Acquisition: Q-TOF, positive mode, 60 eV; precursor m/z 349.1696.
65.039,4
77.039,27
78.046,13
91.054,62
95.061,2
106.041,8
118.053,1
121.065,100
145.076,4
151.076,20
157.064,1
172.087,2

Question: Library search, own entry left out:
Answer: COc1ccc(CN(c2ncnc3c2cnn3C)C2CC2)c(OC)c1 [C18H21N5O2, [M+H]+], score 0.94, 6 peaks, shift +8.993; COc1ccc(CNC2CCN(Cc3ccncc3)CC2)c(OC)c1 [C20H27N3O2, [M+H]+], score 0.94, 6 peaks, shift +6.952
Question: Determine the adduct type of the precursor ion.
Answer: [M+H]+
Question: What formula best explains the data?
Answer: C17H24N4O2S
Question: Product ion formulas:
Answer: 121.065 C8H9O+, 91.054 C7H7+, 77.039 C6H5+
Question: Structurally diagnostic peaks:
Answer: 121.065 = methoxybenzyl; 91.054 = benzyl/tropylium; 77.039 = phenyl
Question: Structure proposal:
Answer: COc1ccc(CN2CCCN(c3nc(C)ns3)CC2)c(OC)c1
